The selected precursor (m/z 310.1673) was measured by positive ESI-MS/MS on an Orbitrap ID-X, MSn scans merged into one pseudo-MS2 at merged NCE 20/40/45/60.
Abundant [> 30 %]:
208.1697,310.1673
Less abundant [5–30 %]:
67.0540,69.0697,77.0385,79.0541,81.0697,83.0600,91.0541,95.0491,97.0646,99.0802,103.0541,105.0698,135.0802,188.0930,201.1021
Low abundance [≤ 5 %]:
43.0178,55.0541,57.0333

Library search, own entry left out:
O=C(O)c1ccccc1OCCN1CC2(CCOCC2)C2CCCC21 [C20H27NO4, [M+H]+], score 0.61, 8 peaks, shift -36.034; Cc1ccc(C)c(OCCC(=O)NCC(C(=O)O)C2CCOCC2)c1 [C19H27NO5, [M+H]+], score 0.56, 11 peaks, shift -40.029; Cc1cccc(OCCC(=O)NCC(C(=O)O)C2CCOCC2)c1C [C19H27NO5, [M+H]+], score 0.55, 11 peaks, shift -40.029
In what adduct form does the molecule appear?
[M+H]+
Empirical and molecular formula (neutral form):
C16H24ClN3O
Which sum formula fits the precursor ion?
C16H25ClN3O+
Functional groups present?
tertiary amine; piperidine; pyrrolidine; pyrazole; aryl chloride
Which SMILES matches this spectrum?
Clc1cnn(C2CC3CCC(C2)N3CC2CCOCC2)c1
